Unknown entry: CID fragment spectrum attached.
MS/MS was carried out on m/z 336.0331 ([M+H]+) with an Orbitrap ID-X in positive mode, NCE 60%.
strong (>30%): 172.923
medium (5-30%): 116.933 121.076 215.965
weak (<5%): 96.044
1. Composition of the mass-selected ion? C14H15BrN3O2+
2. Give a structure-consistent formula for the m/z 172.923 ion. C5H2BrO2+
3. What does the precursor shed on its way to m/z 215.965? C7H8N2
4. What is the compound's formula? C14H14BrN3O2
5. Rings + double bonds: 9
6. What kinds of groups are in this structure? amide, aniline nitrogen, pyridine, piperazine, furan, aryl bromide
7. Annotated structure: O=C(c1ccc(Br)o1)N1CCN(c2ccccn2)CC1
